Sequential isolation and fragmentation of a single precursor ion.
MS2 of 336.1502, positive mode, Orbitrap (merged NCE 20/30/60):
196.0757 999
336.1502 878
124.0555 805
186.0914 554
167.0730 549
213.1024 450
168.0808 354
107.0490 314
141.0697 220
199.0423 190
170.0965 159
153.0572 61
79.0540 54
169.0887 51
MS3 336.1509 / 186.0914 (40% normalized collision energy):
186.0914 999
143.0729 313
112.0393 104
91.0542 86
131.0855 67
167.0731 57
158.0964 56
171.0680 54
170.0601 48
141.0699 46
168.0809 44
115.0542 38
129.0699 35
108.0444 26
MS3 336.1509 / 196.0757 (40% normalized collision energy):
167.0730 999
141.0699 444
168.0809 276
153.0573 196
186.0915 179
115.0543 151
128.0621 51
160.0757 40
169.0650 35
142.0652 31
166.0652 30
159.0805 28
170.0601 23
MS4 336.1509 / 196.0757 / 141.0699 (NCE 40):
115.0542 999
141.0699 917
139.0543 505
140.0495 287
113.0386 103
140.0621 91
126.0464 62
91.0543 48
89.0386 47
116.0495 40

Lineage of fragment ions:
C20H19FN3O+, minus C7H9FN2 gives C13H10NO+, minus C2HNO gives C11H9+
{"adduct": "[M+H]+", "formula": "C20H18FN3O", "smiles": "Cc1cccc(-c2cncc(C(=O)NC(C)c3ncccc3F)c2)c1"}
